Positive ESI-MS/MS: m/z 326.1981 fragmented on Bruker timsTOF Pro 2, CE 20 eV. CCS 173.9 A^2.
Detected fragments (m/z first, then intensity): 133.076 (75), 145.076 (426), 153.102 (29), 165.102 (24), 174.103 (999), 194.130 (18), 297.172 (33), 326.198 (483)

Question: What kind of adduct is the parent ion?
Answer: [M+H]+
Question: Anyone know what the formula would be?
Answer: C18H23N5O
Question: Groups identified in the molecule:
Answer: secondary amine; benzene ring; imidazole; pyrazole
Question: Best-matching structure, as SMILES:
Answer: Cn1nccc1C1OCCC1CNCc1nc2ccccc2n1C
